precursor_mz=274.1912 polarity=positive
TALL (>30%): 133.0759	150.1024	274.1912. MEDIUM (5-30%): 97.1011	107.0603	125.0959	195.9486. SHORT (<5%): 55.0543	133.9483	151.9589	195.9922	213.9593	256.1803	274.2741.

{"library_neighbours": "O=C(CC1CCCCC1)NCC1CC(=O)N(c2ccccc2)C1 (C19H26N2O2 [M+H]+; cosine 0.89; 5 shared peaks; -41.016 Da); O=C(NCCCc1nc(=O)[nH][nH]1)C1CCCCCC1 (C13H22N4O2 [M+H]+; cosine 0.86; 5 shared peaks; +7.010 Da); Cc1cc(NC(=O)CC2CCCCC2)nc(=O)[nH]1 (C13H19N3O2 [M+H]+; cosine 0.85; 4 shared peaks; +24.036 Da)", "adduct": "[M+H]+", "candidate_formulas": "C16H23N3O (-0.7 ppm), C11H23F4N3 (+4.1 ppm), C13H24FN3O2 (-4.9 ppm), C9H20FN9 (+5.0 ppm)", "formula": "C16H23N3O", "precursor_ion": "C16H24N3O+", "smiles": "CC1(C)CCC(C(=O)NC2(c3ncccn3)CCC2)C1", "instrument": "Orbitrap ID-X", "collision_energy": "NCE 20"}
